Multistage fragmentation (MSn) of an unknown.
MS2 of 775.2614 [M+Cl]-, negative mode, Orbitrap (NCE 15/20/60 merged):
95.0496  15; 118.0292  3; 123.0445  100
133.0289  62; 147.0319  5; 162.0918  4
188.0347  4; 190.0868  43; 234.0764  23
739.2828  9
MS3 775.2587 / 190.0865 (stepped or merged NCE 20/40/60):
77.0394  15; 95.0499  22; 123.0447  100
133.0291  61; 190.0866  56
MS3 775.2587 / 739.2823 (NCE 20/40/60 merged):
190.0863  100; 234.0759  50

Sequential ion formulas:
C37H48ClN4O8S2-, minus C26H36ClN3O6S2 gives C11H12NO2-
C37H48ClN4O8S2-, minus ClH gives C37H47N4O8S2-
1. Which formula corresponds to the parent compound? C37H48N4O8S2
2. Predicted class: Carboxylic acids and derivatives / Amino acids, peptides, and analogues
3. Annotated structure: CCCCC1(CCCC)CN(c2ccccc2)c2cc(SC)c(OCC(=O)NC(C(=O)NC(CC)C(=O)O)c3ccc(O)cc3)cc2S(=O)(=O)N1
4. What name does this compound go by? Odevixibat
